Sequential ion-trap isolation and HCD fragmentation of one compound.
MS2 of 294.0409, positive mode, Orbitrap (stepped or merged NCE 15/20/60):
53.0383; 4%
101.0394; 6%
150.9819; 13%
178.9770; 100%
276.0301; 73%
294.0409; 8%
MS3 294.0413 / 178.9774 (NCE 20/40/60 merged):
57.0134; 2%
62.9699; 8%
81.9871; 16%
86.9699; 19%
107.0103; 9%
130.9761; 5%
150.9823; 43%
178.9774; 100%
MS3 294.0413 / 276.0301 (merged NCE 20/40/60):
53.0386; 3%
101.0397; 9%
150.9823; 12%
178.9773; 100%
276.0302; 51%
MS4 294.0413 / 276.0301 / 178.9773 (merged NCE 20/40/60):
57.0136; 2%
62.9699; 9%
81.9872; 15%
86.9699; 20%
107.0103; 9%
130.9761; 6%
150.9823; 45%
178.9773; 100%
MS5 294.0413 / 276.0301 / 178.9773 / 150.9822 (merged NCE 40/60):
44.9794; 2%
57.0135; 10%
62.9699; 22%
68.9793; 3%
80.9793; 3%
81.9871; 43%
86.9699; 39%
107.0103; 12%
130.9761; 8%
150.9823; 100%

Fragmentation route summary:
C11H11F3NO3S+, minus C5H9NO2 gives C6H2F3OS+
C11H11F3NO3S+, minus H2O gives C11H9F3NO2S+, minus C5H7NO gives C6H2F3OS+, minus CO gives C5H2F3S+
By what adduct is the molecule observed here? [M+H]+. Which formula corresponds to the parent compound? C11H10F3NO3S. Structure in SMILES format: O=C(NCC1(C(=O)O)CC1)c1cscc1C(F)(F)F.
